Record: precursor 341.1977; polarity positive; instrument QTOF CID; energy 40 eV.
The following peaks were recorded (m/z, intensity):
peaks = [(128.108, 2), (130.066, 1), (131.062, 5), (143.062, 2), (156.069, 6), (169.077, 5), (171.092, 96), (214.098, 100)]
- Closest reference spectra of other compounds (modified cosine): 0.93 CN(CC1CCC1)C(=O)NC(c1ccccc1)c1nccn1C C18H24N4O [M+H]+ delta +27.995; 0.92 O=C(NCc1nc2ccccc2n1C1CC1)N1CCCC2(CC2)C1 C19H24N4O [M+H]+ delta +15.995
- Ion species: [M+H]+
- Possible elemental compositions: C14H27F3N4S (-1.3 ppm), C19H24N4O2 (+1.5 ppm), C12H21FN10O (+6.0 ppm), C16H34ClO3P (-8.8 ppm); 39 CHNOPSFCl formulas within 10 ppm
- Which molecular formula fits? C19H24N4O2
- Anyone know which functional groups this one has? urea, benzene ring, pyrrolidine, imidazole
- Any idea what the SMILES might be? O=C(NCc1nc2ccccc2n1C1CC1)N1CCC2(CCOC2)C1
